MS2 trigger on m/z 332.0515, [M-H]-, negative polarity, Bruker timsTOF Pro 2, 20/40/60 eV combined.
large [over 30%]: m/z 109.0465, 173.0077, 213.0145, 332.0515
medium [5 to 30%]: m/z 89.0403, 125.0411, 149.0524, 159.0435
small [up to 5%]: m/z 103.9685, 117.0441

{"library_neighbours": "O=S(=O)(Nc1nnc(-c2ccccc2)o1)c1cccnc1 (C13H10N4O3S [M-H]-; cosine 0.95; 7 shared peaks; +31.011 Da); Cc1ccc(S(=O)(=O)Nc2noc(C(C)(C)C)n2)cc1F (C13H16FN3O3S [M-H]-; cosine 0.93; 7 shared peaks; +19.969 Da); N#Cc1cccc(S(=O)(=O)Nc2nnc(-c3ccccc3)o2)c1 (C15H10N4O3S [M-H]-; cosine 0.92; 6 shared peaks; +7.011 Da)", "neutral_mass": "333.0583", "formula": "C15H12FN3O3S", "precursor_ion": "C15H11FN3O3S-", "fragments": "173.0077 C7H6FO2S-; 109.0465 C7H6F-", "groups": "sulfonamide, benzene ring, aryl fluoride", "smiles": "Cc1cc(F)cc(S(=O)(=O)Nc2nnc(-c3ccccc3)o2)c1", "name": "3-fluoro-5-methyl-N-(5-phenyl-1,3,4-oxadiazol-2-yl)benzene-1-sulfonamide"}
